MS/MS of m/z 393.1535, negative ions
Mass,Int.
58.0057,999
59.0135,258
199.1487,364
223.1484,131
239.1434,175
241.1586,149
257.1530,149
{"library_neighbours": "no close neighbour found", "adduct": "[M+HCOO]-", "formula": "C19H24O6", "precursor_ion": "C20H25O8-", "np_class": "Terpenoids / Diterpenoids", "name": "Gibberellin A54", "smiles": "C=C1CC23CC1CCC2C12OC(=O)C(C)(C(O)CC1O)C2C3C(=O)O", "instrument": "Orbitrap ID-X", "collision_energy": "60% (normalized)"}
